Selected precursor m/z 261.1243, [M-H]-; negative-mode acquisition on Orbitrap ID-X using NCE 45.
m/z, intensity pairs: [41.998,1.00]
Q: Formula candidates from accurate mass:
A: C12H20F2N2S (+0.2 ppm), C14H18N2O3 (-0.6 ppm), C9H19ClN6O (+2.6 ppm), C8H19N6O2P (+3.3 ppm); 7 CHNOPSFCl formulas within 5 ppm
Q: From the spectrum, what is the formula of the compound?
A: C14H18N2O3
Q: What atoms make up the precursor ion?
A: C14H17N2O3-
Q: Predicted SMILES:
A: COc1cccc(CNC(=O)C2CCC(=O)NC2)c1
